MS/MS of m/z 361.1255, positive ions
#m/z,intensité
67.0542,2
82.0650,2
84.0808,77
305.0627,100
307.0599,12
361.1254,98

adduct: [M+H]+
neutral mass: 360.1177
formula: C15H24N2O4S2
diagnostic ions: 84.0808 = tetrahydropyridinium (piperidine type)
name: methyl 5-[(1-tert-butylpiperidin-4-yl)sulfamoyl]thiophene-2-carboxylate
smiles: COC(=O)c1ccc(S(=O)(=O)NC2CCN(C(C)(C)C)CC2)s1
instrument: Bruker timsTOF Pro 2
collision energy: stepped 20/40/60 eV
ccs: 182.9
